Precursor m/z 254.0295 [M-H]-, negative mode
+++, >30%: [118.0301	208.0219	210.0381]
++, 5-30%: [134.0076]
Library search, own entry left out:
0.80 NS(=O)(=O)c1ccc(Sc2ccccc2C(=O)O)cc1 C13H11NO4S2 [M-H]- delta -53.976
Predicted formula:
C14H9NO2S
Which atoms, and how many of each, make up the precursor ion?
C14H8NO2S-
Major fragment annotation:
210.0381 C13H8NS-, 208.0219 C13H6NS-, 134.0076 C7H4NS-
Parent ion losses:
CO2 (carbon dioxide) to 210.0381, CH2O2 (formic acid (or H2O + CO)) to 208.0219
Please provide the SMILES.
C(#N)c1ccccc1Sc1ccccc1C(=O)O
MS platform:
Bruker timsTOF Pro 2
Energy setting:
20 eV
CCS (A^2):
242.8
